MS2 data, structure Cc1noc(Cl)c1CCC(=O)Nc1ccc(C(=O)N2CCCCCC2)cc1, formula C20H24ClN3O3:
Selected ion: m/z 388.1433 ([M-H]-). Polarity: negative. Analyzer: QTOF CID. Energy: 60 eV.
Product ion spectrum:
Small:
106.0440; 241.1356; 311.1433
Medium:
92.0275; 92.0494 [C6H6N-]; 92.9990; 298.1524
Large:
217.1336 [C13H17N2O-]; 218.1183
